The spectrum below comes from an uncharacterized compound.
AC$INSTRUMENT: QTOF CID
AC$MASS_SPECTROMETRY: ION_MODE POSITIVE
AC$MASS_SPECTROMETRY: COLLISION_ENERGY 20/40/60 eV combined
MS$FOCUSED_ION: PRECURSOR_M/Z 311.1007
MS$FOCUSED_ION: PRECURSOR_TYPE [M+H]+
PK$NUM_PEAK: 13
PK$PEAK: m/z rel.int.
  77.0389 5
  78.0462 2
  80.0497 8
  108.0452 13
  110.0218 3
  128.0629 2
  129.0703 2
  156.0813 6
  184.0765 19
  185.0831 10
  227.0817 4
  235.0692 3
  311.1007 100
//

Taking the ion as [M+H]+, the neutral mass is 311.1007 - 1.0073 = 310.0934 Da.
59 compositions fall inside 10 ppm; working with C15H13F3N2O2 (+1.6 ppm; RDBE 9).
Main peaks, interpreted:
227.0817 C13H11N2O2+, loss of C2H3F3
185.0831 C12H11NO+, loss of C3H3F3NO
156.0813 C11H10N+, loss of C4H4F3NO2
110.0218 C3H3F3N+, loss of C12H11NO2
80.0497 C5H6N+, loss of C10H8F3NO2
77.0389 C6H5+, loss of C9H9F3N2O2; phenyl
Matched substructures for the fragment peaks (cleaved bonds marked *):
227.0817 *C(=O)NCc1ccc(Oc2ccccc2)nc1
185.0831 *Cc1ccc(Oc2ccccc2)nc1
80.0497 *c1ccc(*)nc1
77.0389 *c1ccccc1
Output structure O=C(CC(F)(F)F)NCc1ccc(Oc2ccccc2)nc1, formula C15H13F3N2O2.
